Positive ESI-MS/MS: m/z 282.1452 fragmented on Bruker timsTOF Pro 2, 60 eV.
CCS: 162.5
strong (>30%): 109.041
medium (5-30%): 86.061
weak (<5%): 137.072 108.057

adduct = [M+H]+
formula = C13H19N3O4
fragments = 109.041 C5H5N2O+; 86.061 C4H8NO+
groups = carboxylic acid; amide; morpholine; pyrazole
smiles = CCn1nc(C)cc1C(=O)N1CCOCC1CC(=O)O
